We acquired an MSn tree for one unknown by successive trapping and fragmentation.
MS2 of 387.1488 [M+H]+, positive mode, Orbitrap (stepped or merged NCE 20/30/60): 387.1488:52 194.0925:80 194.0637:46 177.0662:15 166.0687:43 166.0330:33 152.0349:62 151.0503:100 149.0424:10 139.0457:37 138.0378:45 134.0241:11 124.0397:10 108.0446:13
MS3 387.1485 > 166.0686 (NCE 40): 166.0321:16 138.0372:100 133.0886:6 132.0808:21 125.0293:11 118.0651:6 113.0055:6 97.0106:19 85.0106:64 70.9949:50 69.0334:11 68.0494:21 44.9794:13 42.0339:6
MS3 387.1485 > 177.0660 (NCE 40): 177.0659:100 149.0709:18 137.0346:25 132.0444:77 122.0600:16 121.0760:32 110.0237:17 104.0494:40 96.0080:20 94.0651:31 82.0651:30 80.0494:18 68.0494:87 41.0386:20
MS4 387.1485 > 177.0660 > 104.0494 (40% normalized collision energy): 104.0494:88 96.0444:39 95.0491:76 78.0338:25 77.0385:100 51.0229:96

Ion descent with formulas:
C19H23N4O3S+ -(C10H11N3O3)-> C9H12NS+
C19H23N4O3S+ -(C10H14N2OS)-> C9H9N2O2+ -(C2H3NO2)-> C7H6N+
Deduce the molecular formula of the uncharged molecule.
C19H22N4O3S
What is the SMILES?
C12CC(CN1C(=O)Cc1sc(C3CCC3)nc1C)C2c1ocnc1C(N)=O
